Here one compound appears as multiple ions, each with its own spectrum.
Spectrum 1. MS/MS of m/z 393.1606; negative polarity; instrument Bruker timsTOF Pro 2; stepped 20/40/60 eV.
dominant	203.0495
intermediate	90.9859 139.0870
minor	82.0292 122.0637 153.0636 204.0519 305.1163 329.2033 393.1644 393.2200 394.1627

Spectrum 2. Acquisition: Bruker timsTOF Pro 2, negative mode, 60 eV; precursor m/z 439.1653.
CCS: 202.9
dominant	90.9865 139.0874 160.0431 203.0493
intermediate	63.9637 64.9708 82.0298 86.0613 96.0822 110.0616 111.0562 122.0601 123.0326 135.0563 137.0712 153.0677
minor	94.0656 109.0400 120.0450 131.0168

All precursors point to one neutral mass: 394.1679 from 393.1606 as [M-H]-; 394.1671 from 439.1653 as [M+HCOO]-.
{"formula": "C18H26N4O4S", "fragments": "from the [M+HCOO]- precursor, 203.0493 C7H11N2O3S-, 160.0431 C6H10NO2S-, 139.0874 C7H11N2O-, 90.9865 C2H3O2S-, 63.9637 O2S-", "smiles": "CC(C)(C)c1ccncc1CNC(=O)N1CC2(C1)C(C(N)=O)CCS2(=O)=O"}
